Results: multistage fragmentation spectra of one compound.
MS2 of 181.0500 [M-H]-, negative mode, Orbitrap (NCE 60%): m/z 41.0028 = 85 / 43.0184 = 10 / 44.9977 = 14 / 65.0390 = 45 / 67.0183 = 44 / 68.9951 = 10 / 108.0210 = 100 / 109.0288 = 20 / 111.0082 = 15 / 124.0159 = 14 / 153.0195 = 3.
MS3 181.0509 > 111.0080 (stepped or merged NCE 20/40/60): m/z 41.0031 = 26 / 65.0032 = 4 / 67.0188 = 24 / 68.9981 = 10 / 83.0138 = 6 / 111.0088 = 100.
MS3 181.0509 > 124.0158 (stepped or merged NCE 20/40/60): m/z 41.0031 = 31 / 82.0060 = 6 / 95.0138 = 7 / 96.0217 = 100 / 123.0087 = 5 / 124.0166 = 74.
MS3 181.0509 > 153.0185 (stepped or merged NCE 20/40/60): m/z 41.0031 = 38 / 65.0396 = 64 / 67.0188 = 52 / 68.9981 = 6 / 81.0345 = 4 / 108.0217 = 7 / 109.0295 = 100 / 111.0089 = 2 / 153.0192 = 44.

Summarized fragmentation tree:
C9H9O4- -(C3H5O)-> C6H4O3-
C9H9O4- -(C2H4)-> C7H5O4-
{"formula": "C9H10O4", "name": "Ethyl 3,5-dihydroxybenzoate", "smiles": "C(=O)(OCC)c1cc(O)cc(O)c1"}
